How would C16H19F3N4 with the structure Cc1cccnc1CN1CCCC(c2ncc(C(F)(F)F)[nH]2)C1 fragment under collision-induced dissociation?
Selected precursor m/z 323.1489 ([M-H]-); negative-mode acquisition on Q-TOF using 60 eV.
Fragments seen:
- 161.034 = 100 C6H4F3N2-
- 218.091 = 33 C9H11F3N3-
- 148.026 = 16 C5H3F3N2-
- 88.001 = 10
- 141.027 = 8 C6H3F2N2-
- 142.034 = 6 C6H4F2N2-
- 178.080 = 6 C9H9FN3-
- 198.084 = 5 C9H10F2N3-
CCS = 174.1
